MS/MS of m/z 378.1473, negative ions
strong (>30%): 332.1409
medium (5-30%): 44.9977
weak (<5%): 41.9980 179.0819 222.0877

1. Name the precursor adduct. [M+HCOO]-
2. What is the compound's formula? C17H20FN3O3
3. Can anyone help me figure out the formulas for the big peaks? 332.1409 C17H19FN3O3-
4. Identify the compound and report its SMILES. Cc1noc(C2CC(O)C(CNC(=O)Cc3ccc(F)cc3)C2)n1
5. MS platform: Orbitrap ID-X
6. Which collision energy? NCE 20
